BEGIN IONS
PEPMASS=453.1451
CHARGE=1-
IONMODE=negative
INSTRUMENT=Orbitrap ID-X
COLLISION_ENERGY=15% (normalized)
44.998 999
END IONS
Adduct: [M+HCOO]-
Formula: C18H24N4O5S
Fragments: 44.998 CHO2-
Smiles: COC(=O)c1ccc(Cn2nc(C3CCN(S(C)(=O)=O)CC3)n(C)c2=O)cc1
